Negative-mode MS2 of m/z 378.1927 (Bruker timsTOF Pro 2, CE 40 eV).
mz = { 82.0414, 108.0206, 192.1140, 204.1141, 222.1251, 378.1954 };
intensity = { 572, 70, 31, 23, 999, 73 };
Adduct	[M-H]-
Candidate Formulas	C21H25N5O2 (-2.2 ppm), C14H30F4N3O2P (-3.2 ppm), C20H30ClN3O2 (-7.1 ppm); 43 CHNOPSFCl formulas within 10 ppm
Formula	C21H25N5O2
Rdbe	12
Name	2-(oxan-4-yl)-N-{1-[(1-phenyl-1H-pyrazol-4-yl)methyl]-1H-pyrazol-5-yl}propanamide
Smiles	c1nn(-c2ccccc2)cc1Cn1nccc1NC(=O)C(C)C1CCOCC1
